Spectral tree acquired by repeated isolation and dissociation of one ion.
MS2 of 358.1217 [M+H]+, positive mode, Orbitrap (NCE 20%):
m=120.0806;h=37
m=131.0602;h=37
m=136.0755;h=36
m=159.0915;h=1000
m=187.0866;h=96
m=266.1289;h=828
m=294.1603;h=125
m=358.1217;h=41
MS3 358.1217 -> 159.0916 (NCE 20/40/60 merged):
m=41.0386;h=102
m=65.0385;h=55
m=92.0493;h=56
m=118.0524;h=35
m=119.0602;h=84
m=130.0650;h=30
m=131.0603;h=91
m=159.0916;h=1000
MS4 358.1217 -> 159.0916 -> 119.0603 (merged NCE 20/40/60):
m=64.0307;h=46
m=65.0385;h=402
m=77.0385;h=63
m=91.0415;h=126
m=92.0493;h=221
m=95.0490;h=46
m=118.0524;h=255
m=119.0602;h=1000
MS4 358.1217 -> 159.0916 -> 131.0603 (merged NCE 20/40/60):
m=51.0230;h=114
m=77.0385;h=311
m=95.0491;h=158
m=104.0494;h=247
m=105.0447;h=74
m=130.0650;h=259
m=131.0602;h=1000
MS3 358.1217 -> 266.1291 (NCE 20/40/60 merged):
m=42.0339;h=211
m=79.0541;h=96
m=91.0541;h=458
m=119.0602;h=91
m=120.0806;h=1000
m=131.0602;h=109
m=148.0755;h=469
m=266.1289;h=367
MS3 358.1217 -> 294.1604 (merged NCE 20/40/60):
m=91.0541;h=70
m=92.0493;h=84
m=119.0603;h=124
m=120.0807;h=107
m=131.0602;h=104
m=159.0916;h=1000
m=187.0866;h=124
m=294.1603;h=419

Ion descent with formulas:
C18H20N3O3S+ -(C8H9NO3S)-> C10H11N2+ -(C3H4)-> C7H7N2+
C18H20N3O3S+ -(C8H9NO3S)-> C10H11N2+ -(C2H4)-> C8H7N2+
C18H20N3O3S+ -(C2H4O2S)-> C16H16N3O+
C18H20N3O3S+ -(O2S)-> C18H20N3O+
What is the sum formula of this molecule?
C18H19N3O3S
Please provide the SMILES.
CN(C(=O)CN1c2ccccc2N(C2CC2)S1(=O)=O)c1ccccc1
